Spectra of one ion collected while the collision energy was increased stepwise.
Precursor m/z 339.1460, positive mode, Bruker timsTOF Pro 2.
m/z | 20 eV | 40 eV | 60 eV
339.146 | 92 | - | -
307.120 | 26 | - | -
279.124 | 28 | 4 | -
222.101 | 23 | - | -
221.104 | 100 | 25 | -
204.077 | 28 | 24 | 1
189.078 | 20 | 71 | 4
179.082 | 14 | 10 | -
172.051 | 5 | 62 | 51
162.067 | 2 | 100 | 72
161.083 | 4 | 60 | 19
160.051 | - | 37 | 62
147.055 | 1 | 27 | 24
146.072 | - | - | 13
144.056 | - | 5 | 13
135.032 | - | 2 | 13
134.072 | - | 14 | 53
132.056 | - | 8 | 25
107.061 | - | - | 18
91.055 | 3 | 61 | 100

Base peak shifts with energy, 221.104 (C10H13N4O2+) first, then 91.055 (C7H7+) at the top of the ramp.
ADDUCT: [M+H]+
FRAGMENTS: 307.120 C17H15N4O2+; 279.124 C16H15N4O+; 221.104 C10H13N4O2+; 189.078 C9H9N4O+; 179.082 C9H11N2O2+; 172.051 C9H6N3O+; 161.083 C8H9N4+; 147.055 C8H7N2O+
FORMULA: C18H18N4O3
SMILES: c1(NCc2noc(Cc3ccccc3)n2)cccc(NC(=O)OC)c1
NAME: methyl N-(3-{[(5-benzyl-1,2,4-oxadiazol-3-yl)methyl]amino}phenyl)carbamate
